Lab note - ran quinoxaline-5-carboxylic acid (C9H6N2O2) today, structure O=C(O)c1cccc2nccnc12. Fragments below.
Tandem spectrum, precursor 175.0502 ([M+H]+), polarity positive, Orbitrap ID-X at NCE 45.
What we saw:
147.055 100 C8H7N2O+
129.044 41 C8H5N2+
175.050 38 C9H7N2O2+
157.039 11 C9H5N2O+
120.044 9
92.049 5
102.033 5
